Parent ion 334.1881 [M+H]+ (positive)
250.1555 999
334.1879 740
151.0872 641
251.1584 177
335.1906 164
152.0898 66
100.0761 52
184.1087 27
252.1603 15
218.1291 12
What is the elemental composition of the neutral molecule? C16H23N5O3
Compound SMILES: COC1CC(c2nc(C)no2)N(C(=O)c2cc(C(C)(C)C)n[nH]2)C1
MS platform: Bruker timsTOF Pro 2
Energy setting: 20 eV
Collision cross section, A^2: 181.7
